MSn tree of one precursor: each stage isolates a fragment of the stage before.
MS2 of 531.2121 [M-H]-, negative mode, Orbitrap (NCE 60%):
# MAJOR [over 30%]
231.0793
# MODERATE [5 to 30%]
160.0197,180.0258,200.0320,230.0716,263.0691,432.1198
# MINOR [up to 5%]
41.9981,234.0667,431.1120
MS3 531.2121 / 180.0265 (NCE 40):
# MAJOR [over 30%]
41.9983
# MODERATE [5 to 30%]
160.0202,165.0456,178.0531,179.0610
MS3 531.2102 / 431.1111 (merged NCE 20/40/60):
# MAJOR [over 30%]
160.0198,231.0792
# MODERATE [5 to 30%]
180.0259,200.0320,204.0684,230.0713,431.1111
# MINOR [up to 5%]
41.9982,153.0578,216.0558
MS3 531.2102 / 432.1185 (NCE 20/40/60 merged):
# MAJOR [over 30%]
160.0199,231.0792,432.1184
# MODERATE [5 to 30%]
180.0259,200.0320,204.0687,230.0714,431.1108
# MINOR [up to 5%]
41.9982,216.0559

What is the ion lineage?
C29H26F3N6O-, minus C20H22FN5 gives C9H4F2NO-
Provide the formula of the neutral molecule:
C29H27F3N6O
To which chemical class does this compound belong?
Benzenoids > Benzene and substituted derivatives > Anilides
Write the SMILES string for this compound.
FC(F)(F)c1cc(NC(=O)c2ccc(C)c(C#Cc3cnc4cccnn34)c2)ccc1CN1CCN(C)CC1
Name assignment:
Ponatinib
